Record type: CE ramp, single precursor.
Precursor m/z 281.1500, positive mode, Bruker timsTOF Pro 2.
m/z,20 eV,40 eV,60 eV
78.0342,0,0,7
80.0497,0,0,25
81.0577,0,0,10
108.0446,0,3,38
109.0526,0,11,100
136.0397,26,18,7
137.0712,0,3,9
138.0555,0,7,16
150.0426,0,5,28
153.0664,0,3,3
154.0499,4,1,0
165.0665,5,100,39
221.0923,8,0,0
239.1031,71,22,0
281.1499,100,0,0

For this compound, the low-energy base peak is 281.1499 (C14H21N2O4+) and the high-energy base peak is 109.0526 (C6H7NO+).
Q: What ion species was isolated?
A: [M+H]+
Q: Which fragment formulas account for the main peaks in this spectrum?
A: 239.1031 C11H15N2O4+, 165.0665 C8H9N2O2+, 150.0426 C7H6N2O2+, 138.0555 C7H8NO2+, 136.0397 C7H6NO2+, 109.0526 C6H7NO+, 108.0446 C6H6NO+, 80.0497 C5H6N+
Q: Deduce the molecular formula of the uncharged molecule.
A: C14H20N2O4
Q: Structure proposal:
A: CC(C)OC(=O)C(C)CNC(=O)c1ccc(=O)n(C)c1
Q: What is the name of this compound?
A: propan-2-yl 2-methyl-3-[(1-methyl-6-oxo-1,6-dihydropyridin-3-yl)formamido]propanoate
